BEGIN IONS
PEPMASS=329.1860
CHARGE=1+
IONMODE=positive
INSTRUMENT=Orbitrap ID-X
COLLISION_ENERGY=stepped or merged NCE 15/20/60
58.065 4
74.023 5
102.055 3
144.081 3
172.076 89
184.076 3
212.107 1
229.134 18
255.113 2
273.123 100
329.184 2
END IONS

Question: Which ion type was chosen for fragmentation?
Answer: [M+H]+
Question: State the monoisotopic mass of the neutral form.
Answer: 328.1787
Question: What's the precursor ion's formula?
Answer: C19H25N2O3+
Question: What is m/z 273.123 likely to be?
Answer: C15H17N2O3+
Question: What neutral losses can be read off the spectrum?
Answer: C4H8 (butene) to 273.123; C5H8O2 (C5H8O2 (Boc group as isobutene + CO2)) to 229.134
Question: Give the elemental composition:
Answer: C19H24N2O3
Question: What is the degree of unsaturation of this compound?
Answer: 9
Question: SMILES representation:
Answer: CC(C)(C)OC(=O)NCCCOc1ccc(-c2ccccn2)cc1
